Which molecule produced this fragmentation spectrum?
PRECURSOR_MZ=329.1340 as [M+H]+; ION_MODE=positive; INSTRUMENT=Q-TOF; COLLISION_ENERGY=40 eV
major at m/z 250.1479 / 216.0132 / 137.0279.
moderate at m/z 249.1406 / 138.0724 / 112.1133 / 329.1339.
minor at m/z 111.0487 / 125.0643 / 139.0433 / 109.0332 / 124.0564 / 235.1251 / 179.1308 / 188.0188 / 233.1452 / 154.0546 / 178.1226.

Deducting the [M+H]+ adduct from the precursor gives 329.1340 - 1.0073 = 328.1267 Da.
Elemental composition C15H21FN2O3S (+3.1 ppm, RDBE 6), picked from 60 formulas within 10 ppm.
Diagnostic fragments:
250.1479 C14H19FN2O+, loss of CH3O2S
249.1406 C14H18FN2O+, loss of CH4O2S
216.0132 C8H7FNO3S+, loss of C7H15N
138.0724 C8H9FN+, loss of C7H13NO3S
124.0564 C7H7FN+, loss of C8H15NO3S
112.1133 C7H14N+, loss of C8H8FNO3S
Which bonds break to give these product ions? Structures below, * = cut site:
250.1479 *Nc1cc(C(=O)N2CCCC(C)CC2)ccc1F
249.1406 *Nc1cc(C(=O)N2CCCC(C)CC2)ccc1F
216.0132 *C(=O)c1ccc(F)c(NS(C)(=O)=O)c1
112.1133 *N1CCCC(C)CC1
What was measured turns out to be S(C)(=O)(=O)Nc1cc(C(=O)N2CCCC(C)CC2)ccc1F, i.e. C15H21FN2O3S.
